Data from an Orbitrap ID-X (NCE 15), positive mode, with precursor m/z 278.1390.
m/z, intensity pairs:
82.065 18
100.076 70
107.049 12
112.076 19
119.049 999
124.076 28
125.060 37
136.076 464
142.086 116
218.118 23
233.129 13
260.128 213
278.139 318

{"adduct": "[M+H]+", "candidate_formulas": "C15H19NO4 (+1.1 ppm), C13H21F2NOS (+1.9 ppm), C9H20N5O3P (+4.9 ppm); 8 CHNOPSFCl formulas within 5 ppm", "formula": "C15H19NO4", "fragments": "260.128 C15H18NO3+; 142.086 C7H12NO2+; 136.076 C8H10NO+; 125.060 C7H9O2+; 119.049 C8H7O+; 100.076 C5H10NO+", "smiles": "c1(C(=O)NC2(CC(=O)O)CCOCC2)ccc(C)cc1"}
